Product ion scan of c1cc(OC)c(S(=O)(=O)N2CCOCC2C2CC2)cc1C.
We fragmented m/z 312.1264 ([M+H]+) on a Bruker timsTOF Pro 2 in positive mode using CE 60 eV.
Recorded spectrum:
picco 91.0548: 100, picco 77.0393: 26
picco 105.0342: 8, picco 65.0392: 6
picco 106.0418: 5, picco 109.0654: 3
picco 93.0703: 2, picco 94.0417: 2
